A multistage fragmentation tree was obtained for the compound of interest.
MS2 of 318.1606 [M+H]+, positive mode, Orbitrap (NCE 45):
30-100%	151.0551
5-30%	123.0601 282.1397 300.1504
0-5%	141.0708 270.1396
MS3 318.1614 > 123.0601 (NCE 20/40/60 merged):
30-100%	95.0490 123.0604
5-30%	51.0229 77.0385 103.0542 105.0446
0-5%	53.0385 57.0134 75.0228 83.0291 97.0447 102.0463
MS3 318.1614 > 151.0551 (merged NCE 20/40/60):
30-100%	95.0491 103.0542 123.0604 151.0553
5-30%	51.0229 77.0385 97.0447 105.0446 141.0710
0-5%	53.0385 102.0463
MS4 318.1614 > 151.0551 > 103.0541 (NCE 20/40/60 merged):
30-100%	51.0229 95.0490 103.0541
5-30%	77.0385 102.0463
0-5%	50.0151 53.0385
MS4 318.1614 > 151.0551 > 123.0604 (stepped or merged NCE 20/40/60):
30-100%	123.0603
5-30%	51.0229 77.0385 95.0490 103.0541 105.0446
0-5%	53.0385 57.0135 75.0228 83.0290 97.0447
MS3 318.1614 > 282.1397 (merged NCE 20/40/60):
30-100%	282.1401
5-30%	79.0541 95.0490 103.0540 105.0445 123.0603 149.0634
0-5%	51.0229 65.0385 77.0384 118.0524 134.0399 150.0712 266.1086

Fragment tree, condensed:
C17H21FN3O2+ -(C9H13N3O2)-> C8H8F+
C17H21FN3O2+ -(C8H13N3O)-> C9H8FO+ -(CHFO)-> C8H7+
C17H21FN3O2+ -(C8H13N3O)-> C9H8FO+ -(CO)-> C8H8F+
C17H21FN3O2+ -(H4O2)-> C17H17FN3+
Write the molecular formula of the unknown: C17H20FN3O2. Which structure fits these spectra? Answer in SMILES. Cc1cc(C(=O)Nc2cc(C3CCOCC3)[nH]n2)cc(C)c1F.
